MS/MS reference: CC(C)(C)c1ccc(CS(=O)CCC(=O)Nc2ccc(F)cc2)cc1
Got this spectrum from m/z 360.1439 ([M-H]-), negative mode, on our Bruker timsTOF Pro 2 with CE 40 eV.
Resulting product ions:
strong (>30%): 194.009 [C9H5FNOS-] 164.052 [C9H7FNO-] 196.025 [C9H7FNOS-] 213.027 [C9H8FNO2S-]
medium (5-30%): 166.015 [C8H5FNS-] 150.036 [C8H5FNO-] 110.042 [C6H5FN-] 74.991 [C2H3OS-]
weak (<5%): 195.016 [C9H6FNOS-] 177.074 [C11H13S-] 136.019 310.162 134.024
Collision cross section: 193.3
